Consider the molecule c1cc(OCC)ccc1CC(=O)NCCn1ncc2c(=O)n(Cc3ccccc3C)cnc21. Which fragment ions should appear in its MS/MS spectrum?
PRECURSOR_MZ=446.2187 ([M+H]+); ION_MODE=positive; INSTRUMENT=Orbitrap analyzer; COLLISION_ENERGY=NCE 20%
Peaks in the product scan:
strong (>30%): 206.117 284.151 446.218
medium (5-30%): 105.070 135.080 241.108
weak (<5%): 180.088 428.208
